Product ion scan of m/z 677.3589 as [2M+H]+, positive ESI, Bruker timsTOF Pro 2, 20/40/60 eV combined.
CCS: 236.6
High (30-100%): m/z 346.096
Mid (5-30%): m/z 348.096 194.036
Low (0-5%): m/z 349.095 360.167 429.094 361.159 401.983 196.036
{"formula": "C19H22N4O2", "smiles": "Cn1cnc(C(=O)N2CC(CCN3CCCC3=O)c3ccccc32)c1"}
